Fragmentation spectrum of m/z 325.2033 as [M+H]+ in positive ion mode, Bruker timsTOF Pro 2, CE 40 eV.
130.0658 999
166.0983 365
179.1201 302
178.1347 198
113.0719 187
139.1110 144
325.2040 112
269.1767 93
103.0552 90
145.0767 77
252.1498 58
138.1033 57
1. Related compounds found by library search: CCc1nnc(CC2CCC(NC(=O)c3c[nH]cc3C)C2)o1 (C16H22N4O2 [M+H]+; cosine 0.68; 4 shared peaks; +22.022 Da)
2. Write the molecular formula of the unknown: C19H24N4O
3. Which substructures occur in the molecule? secondary amine, nitrile, benzene ring
4. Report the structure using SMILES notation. CCc1nnc(CC2CCC(NCc3ccc(C#N)c(C)c3)C2)o1
